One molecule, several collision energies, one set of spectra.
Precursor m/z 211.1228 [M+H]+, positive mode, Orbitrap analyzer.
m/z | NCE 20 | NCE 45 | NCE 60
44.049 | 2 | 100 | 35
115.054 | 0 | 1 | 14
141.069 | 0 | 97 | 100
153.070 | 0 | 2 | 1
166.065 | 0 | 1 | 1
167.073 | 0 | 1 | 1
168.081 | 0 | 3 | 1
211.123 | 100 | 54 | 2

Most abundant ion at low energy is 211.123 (C14H15N2+); at high energy it is 141.069 (C11H9+).
1. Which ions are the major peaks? 141.069 C11H9+; 44.049 C2H6N+
2. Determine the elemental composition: C14H14N2
3. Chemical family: Benzenoids / Naphthalenes
4. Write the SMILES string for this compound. c1ccc2c(CC3=NCCN3)cccc2c1
5. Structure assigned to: naphazoline
